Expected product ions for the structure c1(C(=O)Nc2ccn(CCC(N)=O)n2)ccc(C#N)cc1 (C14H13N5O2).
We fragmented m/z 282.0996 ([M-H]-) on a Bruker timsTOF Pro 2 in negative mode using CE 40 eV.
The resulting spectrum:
102.035 22 C7H4N-
108.020 100 C4H2N3O-
211.063 16 C11H7N4O-
